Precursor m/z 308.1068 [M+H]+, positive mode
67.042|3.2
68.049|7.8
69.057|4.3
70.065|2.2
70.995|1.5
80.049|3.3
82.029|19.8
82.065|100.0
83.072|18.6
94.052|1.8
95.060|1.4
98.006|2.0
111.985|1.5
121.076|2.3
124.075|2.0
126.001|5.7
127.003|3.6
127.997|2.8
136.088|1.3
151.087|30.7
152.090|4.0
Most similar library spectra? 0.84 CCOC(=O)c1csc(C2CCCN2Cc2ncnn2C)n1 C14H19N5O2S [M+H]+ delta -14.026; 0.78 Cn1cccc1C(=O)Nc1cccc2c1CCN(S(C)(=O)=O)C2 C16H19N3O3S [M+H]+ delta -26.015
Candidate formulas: C14H17N3O3S (+1.5 ppm), C13H19ClFNO4 (+2.8 ppm), C17H13F4N (+3.6 ppm), C7H20ClFN5O3P (+6.2 ppm), C10H19ClN5O2P (+9.9 ppm); 46 CHNOPSFCl formulas within 10 ppm
Identify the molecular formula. C14H17N3O3S
Assigned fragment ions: 151.087 C8H11N2O+, 126.001 C5H4NOS+, 82.065 C5H8N+, 82.029 C4H4NO+, 68.049 C4H6N+
Detected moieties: ester; tertiary amine; pyrrolidine; thiazole
Give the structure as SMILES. CCOC(=O)c1csc(C2CCCN2Cc2ccon2)n1
Which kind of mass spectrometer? Bruker timsTOF Pro 2
Energy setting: 60 eV
Collision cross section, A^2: 168.8
